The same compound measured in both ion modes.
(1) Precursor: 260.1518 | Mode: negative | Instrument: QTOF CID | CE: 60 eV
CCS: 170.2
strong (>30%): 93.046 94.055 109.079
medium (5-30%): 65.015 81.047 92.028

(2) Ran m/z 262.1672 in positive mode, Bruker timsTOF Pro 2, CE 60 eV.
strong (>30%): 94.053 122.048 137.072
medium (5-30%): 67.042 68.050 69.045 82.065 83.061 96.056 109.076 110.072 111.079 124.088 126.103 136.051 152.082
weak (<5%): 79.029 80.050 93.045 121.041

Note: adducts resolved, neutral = 261.1591 from 260.1518 as [M-H]-, 261.1599 from 262.1672 as [M+H]+.
- Candidate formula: C13H19N5O
- Top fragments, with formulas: from the [M-H]- precursor, 109.079 C6H9N2-; 94.055 C5H6N2-; 93.046 C5H5N2-; 65.015 C3HN2-
- SMILES: Cc1nn(C)c(NC(=O)c2cc(C(C)C)[nH]n2)c1C
